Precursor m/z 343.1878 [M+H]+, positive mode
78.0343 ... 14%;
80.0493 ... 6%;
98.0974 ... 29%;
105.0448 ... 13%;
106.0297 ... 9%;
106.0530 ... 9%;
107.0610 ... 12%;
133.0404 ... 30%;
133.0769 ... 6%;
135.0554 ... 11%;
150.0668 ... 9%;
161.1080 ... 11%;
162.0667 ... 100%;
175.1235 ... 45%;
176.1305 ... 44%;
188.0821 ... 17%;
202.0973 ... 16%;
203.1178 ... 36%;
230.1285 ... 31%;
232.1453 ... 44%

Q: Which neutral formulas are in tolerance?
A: C17H22N6O2 (+0.3 ppm), C19H25F3O2 (-0.4 ppm), C14H31FN2O2S2 (-1.7 ppm); 43 CHNOPSFCl formulas within 10 ppm
Q: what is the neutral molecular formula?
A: C17H22N6O2
Q: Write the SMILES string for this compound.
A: CC1CCN(c2ccc(C(=O)NCC(=O)Nc3cn[nH]c3)cn2)CC1
Q: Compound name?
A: 2-{[6-(4-methylpiperidin-1-yl)pyridin-3-yl]formamido}-N-(1H-pyrazol-4-yl)acetamide
Q: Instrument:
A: Bruker timsTOF Pro 2
Q: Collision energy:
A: 60 eV
Q: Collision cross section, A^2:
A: 197.5
